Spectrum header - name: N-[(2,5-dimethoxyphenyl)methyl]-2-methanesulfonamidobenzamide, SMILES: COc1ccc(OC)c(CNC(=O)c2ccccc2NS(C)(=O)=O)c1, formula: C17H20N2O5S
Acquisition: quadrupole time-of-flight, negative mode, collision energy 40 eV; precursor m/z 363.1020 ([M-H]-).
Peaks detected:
strong (>30%): 92.0501 [C6H6N-] 254.0695 255.0768 285.1244 [C16H17N2O3-]
medium (5-30%): 135.0327 145.0410 [C8H5N2O-] 150.0564 [C8H8NO2-] 238.0510 238.0739 253.0660 269.0930 [C15H13N2O3-] 270.1006 [C15H14N2O3-]
weak (<5%): 117.0459 [C7H5N2-] 131.0615 [C8H7N2-] 136.0401 192.0668 [C10H10NO3-] 252.0555 267.0783 [C15H11N2O3-] 363.1021 [C17H19N2O5S-]
CCS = 182.8
